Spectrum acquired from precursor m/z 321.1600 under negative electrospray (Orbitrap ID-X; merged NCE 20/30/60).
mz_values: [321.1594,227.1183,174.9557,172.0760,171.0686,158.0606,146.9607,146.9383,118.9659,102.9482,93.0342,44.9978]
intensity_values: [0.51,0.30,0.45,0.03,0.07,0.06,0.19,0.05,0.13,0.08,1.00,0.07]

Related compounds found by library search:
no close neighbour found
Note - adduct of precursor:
[M-H]-
Which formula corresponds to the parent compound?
C20H22N2O2
Which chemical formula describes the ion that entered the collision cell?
C20H21N2O2-
Q: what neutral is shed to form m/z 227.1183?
C6H6O
Output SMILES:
Cc1ccc2[nH]c(CNCCCOc3ccccc3)cc(=O)c2c1
